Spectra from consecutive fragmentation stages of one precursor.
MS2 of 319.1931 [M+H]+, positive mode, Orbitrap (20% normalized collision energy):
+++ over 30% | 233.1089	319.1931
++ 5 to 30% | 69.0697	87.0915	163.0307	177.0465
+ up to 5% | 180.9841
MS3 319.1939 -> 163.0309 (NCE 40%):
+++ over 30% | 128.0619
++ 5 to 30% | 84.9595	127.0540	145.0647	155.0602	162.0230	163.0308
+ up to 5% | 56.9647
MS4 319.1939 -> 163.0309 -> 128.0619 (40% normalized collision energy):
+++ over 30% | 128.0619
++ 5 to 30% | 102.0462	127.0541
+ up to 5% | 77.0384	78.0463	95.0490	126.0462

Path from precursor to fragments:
C19H28ClN2+ -(C9H20N2)-> C10H8Cl+ -(Cl)-> C10H8+
Question: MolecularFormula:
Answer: C19H27ClN2
Question: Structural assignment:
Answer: CC1(C)CCC(CN2CCNCC2)=C(c2ccc(Cl)cc2)C1
